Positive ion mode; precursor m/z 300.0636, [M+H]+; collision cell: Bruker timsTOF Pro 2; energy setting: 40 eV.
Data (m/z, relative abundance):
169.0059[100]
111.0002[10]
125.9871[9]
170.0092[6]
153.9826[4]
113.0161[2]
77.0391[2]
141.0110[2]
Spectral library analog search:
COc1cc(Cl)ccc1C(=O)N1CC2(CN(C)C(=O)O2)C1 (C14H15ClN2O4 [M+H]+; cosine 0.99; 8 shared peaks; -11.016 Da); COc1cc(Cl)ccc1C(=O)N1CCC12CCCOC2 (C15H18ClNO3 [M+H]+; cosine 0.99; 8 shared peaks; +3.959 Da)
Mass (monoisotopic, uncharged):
299.0561
So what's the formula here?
C13H14ClNO5
What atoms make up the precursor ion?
C13H15ClNO5+
Predicted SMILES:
COc1cc(Cl)ccc1C(=O)N1CCOC(C(=O)O)C1
